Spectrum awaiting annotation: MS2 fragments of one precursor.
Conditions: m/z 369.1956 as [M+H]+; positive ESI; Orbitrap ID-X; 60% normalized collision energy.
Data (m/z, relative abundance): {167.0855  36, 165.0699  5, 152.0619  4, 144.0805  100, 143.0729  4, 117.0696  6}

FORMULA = C25H24N2O
SMILES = O=C(CC(c1ccccc1)c1ccccc1)NCCc1c[nH]c2ccccc12
